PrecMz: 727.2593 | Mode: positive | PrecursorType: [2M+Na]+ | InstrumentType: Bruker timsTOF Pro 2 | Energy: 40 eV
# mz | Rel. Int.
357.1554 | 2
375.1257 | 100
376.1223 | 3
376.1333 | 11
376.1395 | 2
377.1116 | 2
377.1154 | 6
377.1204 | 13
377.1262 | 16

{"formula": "C18H22ClFN2O2"}
